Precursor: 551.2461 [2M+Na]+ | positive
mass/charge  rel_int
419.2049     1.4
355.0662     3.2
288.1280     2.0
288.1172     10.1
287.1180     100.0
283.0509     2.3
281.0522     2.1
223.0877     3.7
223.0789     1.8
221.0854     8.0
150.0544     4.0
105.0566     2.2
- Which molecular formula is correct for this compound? C14H17FN2O2
- What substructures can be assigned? amide, benzene ring, pyrrolidine, aryl fluoride
- Translate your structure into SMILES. CN(C)C(=O)C1CCCN1C(=O)c1cccc(F)c1
- Which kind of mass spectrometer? Bruker timsTOF Pro 2
- Energy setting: 40 eV
- CCS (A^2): 224.2
